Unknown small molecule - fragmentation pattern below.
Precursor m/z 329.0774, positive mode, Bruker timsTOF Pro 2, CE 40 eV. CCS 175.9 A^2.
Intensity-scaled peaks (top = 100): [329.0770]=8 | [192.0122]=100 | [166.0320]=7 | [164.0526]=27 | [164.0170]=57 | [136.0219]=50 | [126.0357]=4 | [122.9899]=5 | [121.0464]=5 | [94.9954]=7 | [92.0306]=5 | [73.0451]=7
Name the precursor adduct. [M+H]+
Elemental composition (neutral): C14H14F2N2O3S
Translate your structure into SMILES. Cc1nc(-c2cc(C(=O)N3CCC(O)(C(F)F)C3)co2)cs1
